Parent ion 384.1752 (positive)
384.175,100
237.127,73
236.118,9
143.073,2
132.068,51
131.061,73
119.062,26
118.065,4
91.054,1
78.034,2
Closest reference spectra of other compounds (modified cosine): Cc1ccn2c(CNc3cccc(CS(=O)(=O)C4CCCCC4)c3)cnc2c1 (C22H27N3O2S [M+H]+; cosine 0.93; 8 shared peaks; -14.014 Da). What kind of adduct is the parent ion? [M+H]+. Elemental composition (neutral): C21H25N3O2S. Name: 3-[(cyclohexanesulfonyl)methyl]-N-({imidazo[1,2-a]pyridin-3-yl}methyl)aniline. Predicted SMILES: O=S(=O)(Cc1cccc(NCc2cnc3ccccn23)c1)C1CCCCC1. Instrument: Bruker timsTOF Pro 2. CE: stepped 20/40/60 eV. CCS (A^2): 186.2.
